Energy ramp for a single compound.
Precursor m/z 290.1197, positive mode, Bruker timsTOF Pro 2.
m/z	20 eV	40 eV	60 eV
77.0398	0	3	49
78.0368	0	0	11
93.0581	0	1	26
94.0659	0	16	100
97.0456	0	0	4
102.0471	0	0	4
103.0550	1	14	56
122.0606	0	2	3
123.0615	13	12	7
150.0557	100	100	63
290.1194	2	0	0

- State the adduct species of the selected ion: [M+H]+
- Assigned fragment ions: 123.0615 C8H8F+
- Give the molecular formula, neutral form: C16H16FNO3
- Enter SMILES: Cc1cc(C)c(C(=O)OCCc2ccccc2F)c(=O)[nH]1
